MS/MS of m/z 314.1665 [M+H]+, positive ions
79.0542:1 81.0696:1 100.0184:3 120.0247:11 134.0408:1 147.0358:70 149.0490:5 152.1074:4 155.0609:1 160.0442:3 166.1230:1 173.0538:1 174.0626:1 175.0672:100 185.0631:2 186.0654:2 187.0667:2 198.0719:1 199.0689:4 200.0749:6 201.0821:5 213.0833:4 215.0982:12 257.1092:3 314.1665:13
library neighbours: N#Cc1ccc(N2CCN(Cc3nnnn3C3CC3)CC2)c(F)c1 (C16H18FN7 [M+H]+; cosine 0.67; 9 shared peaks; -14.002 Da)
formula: C18H20FN3O
fragments: 215.0982 C13H12FN2+; 201.0821 C12H10FN2+; 200.0749 C12H9FN2+; 199.0689 C12H8FN2+; 175.0672 C10H8FN2+; 152.1074 C9H14NO+; 147.0358 C8H4FN2+; 120.0247 C7H3FN+
smiles: N#Cc1cc(F)ccc1N1CCC2C(CCC(=O)N2C2CC2)C1
name: 2-(1-cyclopropyl-2-oxo-decahydro-1,6-naphthyridin-6-yl)-5-fluorobenzonitrile
instrument: Bruker timsTOF Pro 2
collision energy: 20/40/60 eV combined
ccs: 166.6
